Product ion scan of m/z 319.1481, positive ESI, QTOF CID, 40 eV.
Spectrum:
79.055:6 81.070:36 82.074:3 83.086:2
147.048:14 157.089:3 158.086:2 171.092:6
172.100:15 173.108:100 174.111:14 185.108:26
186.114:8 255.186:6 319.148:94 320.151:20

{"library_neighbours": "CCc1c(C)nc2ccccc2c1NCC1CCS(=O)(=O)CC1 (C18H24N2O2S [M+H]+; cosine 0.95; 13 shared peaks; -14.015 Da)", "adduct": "[M+H]+", "formula": "C17H22N2O2S", "fragments": "185.108 C12H13N2+; 173.108 C11H13N2+; 172.100 C11H12N2+; 147.048 C6H11O2S+; 81.070 C6H9+", "groups": "sulfone; benzene ring; pyridine", "smiles": "Cc1nc2ccccc2c(NCC2CCS(=O)(=O)CC2)c1C"}
